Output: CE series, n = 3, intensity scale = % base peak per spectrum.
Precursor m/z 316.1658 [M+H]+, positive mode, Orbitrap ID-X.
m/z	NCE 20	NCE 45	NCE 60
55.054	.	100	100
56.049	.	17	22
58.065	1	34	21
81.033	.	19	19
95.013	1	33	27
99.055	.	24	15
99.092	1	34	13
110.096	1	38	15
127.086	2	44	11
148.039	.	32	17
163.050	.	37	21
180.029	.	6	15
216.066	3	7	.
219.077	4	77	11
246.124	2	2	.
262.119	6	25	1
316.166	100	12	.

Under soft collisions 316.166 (C17H22N3O3+) leads; under hard collisions 55.054 (C4H7+) leads.
- Which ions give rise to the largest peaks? 262.119 C13H16N3O3+, 219.077 C11H11N2O3+, 163.050 C8H7N2O2+, 148.039 C8H6NO2+, 127.086 C6H11N2O+, 110.096 C7H12N+, 99.092 C5H11N2+, 81.033 C5H5O+
- Suggest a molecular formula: C17H21N3O3
- Annotated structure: c1ccoc1-c1cc(C(=O)N2CCCN(C3CCC3)CC2)no1
